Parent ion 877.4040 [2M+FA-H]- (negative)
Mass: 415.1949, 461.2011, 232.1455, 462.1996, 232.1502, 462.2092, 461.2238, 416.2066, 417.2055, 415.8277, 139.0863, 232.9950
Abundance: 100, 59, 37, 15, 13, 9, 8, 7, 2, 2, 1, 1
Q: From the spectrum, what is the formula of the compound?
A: C22H26F2N4O2
Q: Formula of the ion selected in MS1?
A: C45H53F4N8O6-
Q: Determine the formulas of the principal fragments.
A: 415.1949 C22H25F2N4O2-; 232.1455 C13H18N3O-
Q: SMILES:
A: CC(NC(=O)NC1CCN(CC(=O)Nc2ccccc2)CC1)c1ccc(F)c(F)c1
Q: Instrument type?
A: Bruker timsTOF Pro 2
Q: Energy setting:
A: stepped 20/40/60 eV
Q: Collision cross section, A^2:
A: 287.2
